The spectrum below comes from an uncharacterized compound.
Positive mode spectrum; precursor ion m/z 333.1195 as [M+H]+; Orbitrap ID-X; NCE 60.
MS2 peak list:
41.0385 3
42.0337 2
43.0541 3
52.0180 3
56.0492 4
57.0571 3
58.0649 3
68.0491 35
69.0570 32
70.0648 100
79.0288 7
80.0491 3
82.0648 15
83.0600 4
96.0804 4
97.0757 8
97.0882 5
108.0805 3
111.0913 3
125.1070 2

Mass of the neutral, [M+H]+ basis: 333.1195 - 1.0073 = 332.1122 Da
Elemental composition C13H18F2N4O2S (+1.1 ppm, RDBE 6), picked from 35 formulas within 5 ppm.
Fragment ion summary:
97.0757 C5H9N2+, loss of C8H10F2N2O2S
82.0648 C5H8N+, loss of C8H11F2N3O2S
70.0648 C4H8N+, loss of C9H11F2N3O2S; pyrrolinium (proline/pyrrolidine immonium)
69.0570 C4H7N+, loss of C9H12F2N3O2S
68.0491 C4H6N+, loss of C9H13F2N3O2S
Assigned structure O=S(=O)(c1ccn(C2CC2(F)F)n1)N(C1CC1)C1CCNC1; molecular formula C13H18F2N4O2S.
